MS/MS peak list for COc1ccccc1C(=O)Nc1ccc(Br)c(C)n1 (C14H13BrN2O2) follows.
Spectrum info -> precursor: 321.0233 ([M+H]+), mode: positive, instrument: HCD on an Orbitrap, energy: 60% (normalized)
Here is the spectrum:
strong (>30%): 135.044
medium (5-30%): 95.049 105.044 187.971 79.054
weak (<5%): 169.960 77.038 142.949 107.049
